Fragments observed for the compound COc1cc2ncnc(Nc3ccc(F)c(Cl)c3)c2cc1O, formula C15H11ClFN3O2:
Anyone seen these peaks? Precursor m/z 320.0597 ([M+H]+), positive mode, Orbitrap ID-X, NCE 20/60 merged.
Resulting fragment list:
242.073 <3%> C13H9FN3O+ | 248.039 <13%> | 260.039 <2%> C13H8ClFN3+ | 269.060 <11%> C14H8FN3O2+ | 276.034 <30%> C13H8ClFN3O+ | 277.042 <12%> | 288.034 <6%> C14H8ClFN3O+ | 304.029 <57%> C14H8ClFN3O2+ | 305.037 <10%> C14H9ClFN3O2+ | 320.060 <100%> C15H12ClFN3O2+
